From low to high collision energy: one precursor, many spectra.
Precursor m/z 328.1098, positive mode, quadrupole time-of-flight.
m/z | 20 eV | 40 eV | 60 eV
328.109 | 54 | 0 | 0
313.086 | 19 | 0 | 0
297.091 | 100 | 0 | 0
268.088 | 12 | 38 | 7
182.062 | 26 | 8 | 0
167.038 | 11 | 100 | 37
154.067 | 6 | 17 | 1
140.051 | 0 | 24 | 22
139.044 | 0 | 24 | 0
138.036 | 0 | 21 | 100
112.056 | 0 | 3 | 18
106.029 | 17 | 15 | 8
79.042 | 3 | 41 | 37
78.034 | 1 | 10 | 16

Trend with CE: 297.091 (C16H12FN3O2+) dominant early, 138.036 (C7H5FNO+) dominant late.
PRECURSOR_TYPE: [M+H]+
Anyone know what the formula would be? C17H14FN3O3
Structure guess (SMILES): c1c(F)ccc(N(C)C(=O)c2cc(-c3cccnc3)on2)c1OC
